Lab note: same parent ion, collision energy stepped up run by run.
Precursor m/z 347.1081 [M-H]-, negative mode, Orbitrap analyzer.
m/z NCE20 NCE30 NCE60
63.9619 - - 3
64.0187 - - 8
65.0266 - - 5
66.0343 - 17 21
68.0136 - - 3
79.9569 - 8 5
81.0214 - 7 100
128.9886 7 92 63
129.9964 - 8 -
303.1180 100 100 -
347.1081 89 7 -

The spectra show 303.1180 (C16H19N2O2S-) as the strongest signal at low energy, with 81.0214 (C4H3NO-) taking its place at high energy.
formula: C17H20N2O4S
smiles: CC(C1CC1)N(Cc1ccccc1)S(=O)(=O)c1c[nH]c(C(=O)O)c1
